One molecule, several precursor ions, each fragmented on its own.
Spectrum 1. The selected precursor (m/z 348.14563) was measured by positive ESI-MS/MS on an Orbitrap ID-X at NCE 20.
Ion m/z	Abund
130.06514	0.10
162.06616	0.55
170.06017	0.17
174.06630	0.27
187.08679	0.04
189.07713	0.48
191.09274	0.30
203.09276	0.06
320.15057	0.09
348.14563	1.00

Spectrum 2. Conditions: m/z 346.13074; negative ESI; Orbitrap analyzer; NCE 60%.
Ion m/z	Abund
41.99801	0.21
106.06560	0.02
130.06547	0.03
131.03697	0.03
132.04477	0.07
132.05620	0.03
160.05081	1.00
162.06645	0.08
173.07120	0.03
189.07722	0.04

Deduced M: 347.1384 from 348.14563 as [M+H]+, 347.1380 from 346.13074 as [M-H]-.
{"formula": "C19H17N5O2", "fragments": "from the [M+H]+ precursor, 191.09274 C9H11N4O+; 189.07713 C9H9N4O+; 174.06630 C9H8N3O+; 170.06017 C11H8NO+; 162.06616 C8H8N3O+", "smiles": "O=C(Cc1c[nH]c2ccccc12)N1CCc2nc3cc[nH]n3c(=O)c2C1"}
